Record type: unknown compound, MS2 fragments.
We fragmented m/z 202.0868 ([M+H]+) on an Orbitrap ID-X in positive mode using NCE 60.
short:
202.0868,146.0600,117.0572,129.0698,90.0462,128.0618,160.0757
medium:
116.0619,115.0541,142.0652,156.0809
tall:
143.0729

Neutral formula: C12H11NO2. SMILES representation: O=C(O)CCc1cncc2ccccc12.
